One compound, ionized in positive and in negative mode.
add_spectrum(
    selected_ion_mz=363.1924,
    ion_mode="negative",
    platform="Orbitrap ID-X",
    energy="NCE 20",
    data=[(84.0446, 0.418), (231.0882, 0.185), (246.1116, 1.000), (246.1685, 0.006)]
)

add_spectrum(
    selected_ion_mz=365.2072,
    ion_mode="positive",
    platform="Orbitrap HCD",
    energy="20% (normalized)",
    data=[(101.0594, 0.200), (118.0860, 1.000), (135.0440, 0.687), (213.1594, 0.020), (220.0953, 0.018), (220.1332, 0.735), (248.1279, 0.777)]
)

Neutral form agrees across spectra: 364.1997 from 363.1924 as [M-H]-, 364.1999 from 365.2072 as [M+H]+.
1. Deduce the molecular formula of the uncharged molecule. C19H28N2O5
2. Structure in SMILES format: COC(=O)CCCNC(=O)C(CC(C)C)NC(=O)c1ccc(OC)cc1
